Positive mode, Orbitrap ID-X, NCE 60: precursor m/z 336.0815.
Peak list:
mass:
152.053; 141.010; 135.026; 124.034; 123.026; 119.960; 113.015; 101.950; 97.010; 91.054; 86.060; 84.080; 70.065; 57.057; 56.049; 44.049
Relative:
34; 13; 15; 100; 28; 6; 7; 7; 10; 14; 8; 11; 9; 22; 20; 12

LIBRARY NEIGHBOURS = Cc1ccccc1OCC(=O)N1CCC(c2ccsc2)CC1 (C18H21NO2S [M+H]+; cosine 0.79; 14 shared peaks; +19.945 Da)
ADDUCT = [M+H]+
NEUTRAL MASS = 335.0747
FORMULA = C17H18ClNO2S
FRAGMENTS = 152.053 C8H10NS+, 141.010 C7H6ClO+, 135.026 C8H7S+, 124.034 C7H8S+, 123.026 C7H7S+, 91.054 C7H7+, 57.057 C3H7N+, 56.049 C3H6N+
RDBE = 9
SMILES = O=C(COc1ccc(Cl)cc1)N1CCC(c2ccsc2)CC1
